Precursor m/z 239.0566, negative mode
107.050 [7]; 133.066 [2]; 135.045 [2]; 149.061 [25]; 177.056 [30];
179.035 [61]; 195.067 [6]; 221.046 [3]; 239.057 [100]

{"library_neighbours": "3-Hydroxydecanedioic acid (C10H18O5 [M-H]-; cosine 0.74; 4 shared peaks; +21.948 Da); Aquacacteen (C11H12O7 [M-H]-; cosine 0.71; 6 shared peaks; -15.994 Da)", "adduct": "[M-H]-", "candidate_formulas": "C12H16OS2 (-1.6 ppm), C11H12O6 (+2.0 ppm), C12H8N4O2 (-3.5 ppm); 9 CHNOPSFCl formulas within 5 ppm", "formula": "C11H12O6", "fragments": "195.067 C10H11O4-; 179.035 C9H7O4-; 177.056 C10H9O3-; 149.061 C9H9O2-; 107.050 C7H7O-", "smiles": "O=C(O)CC(O)(Cc1ccc(O)cc1)C(=O)O", "name": "Eucomic acid", "reported_from": "Vicia faba", "instrument": "Orbitrap ID-X", "collision_energy": "20% (normalized)"}
